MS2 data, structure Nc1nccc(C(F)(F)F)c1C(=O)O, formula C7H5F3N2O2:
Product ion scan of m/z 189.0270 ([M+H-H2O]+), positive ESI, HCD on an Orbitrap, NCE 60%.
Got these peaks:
strong (>30%): 141.026 89.019 64.018
medium (5-30%): 132.025 114.015 68.994 134.021
